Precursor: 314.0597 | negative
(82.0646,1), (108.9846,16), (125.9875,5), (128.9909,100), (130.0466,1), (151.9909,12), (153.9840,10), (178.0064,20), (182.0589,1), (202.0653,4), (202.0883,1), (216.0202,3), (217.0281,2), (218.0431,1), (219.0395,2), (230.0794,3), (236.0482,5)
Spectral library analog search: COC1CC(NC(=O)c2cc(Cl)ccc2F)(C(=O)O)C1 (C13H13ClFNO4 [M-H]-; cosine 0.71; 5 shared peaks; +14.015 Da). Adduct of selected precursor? [M-H]-. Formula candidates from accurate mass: C14H15ClFNO4 (-1.2 ppm), C10H13F4N3O2S (+1.6 ppm), C12H14FN3O4S (-6.1 ppm), C12H23Cl2NS2 (+6.6 ppm); 62 CHNOPSFCl formulas within 10 ppm. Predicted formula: C14H15ClFNO4. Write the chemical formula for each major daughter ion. 236.0482 C12H11ClNO2-; 178.0064 C9H5ClNO-; 151.9909 C7H3ClNO-; 128.9909 C6H3ClF-; 108.9846 C6H2Cl-. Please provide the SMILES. O=C(c1ccc(Cl)cc1F)N1CCCC1(COC)C(=O)O. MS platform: Bruker timsTOF Pro 2. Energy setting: 40 eV. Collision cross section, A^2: 166.2.
